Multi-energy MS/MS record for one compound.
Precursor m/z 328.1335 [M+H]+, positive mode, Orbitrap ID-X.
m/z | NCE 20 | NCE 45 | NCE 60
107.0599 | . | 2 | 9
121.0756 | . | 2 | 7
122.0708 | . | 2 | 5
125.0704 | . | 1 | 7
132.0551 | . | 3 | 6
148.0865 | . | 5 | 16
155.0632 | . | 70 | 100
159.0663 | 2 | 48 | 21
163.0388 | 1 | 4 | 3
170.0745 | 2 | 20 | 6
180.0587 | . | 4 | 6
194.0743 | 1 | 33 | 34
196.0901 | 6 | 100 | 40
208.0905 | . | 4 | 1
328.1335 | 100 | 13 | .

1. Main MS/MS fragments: 196.0901 C9H14N3S+; 194.0743 C9H12N3S+; 170.0745 C7H12N3S+; 159.0663 C8H7N4+; 148.0865 C8H10N3+
2. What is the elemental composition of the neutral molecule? C15H17N7S
3. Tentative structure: CSc1nc(C)cc(N(C)C2CN(c3nccnc3C#N)C2)n1
